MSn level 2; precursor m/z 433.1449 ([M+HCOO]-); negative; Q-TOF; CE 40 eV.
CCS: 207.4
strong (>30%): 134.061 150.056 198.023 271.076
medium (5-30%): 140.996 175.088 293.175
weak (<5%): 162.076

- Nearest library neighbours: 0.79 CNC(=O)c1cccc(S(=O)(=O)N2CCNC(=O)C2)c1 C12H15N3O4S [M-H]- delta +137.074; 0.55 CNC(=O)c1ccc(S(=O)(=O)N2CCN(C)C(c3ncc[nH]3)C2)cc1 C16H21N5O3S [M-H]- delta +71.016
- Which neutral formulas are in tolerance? C20H30ClFS2 (+1.4 ppm), C20H24N2O4S (+2.6 ppm), C11H21N10O4P (-4.6 ppm), C19H23F3O5 (-7.9 ppm); 123 CHNOPSFCl formulas within 10 ppm
- Which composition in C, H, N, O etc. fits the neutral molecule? C20H24N2O4S
- Moieties: amide; alcohol; sulfonamide; benzene ring
- Proposed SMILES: CNC(=O)c1ccc(S(=O)(=O)N(CCCO)C2CCc3ccccc32)cc1
